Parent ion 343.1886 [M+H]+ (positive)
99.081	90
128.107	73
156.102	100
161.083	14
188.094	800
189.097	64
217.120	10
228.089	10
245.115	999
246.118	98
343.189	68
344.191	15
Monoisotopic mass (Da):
342.1804
Formula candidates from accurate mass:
C12H25F3N6S (-0.1 ppm), C17H22N6O2 (+2.6 ppm), C13H27FN2O7 (+3.2 ppm), C12H28FN4O4P (-5.5 ppm), C12H20F2N10 (-8.0 ppm); 46 CHNOPSFCl formulas within 10 ppm
Which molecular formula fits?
C17H22N6O2
Any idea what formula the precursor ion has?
C17H23N6O2+
Fragment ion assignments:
245.115 C11H13N6O+; 188.094 C9H10N5+; 128.107 C7H14NO+; 99.081 C6H11O+
Putative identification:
N-[(3-{5,7-dimethylpyrazolo[1,5-a]pyrimidin-3-yl}-1,2,4-oxadiazol-5-yl)methyl]-3,3-dimethylbutanamide
Canonical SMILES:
Cc1cc(C)n2ncc(-c3noc(CNC(=O)CC(C)(C)C)n3)c2n1
Instrument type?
Bruker timsTOF Pro 2
Energy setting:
20 eV
CCS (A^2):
179.7
